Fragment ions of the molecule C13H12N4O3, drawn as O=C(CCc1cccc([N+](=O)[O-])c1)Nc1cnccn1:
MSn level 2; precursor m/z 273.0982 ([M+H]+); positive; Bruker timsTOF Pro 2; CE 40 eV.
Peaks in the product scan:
#mass|relative abundance|Annotation
69.045|4.2|
79.029|13.7|C4H3N2+
91.054|2.2|C7H7+
96.056|100.0|C4H6N3+
103.054|7.1|C8H7+
104.062|9.7|C8H8+
120.057|3.0|C6H6N3+
150.056|6.5|C8H8NO2+
CCS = 155.6
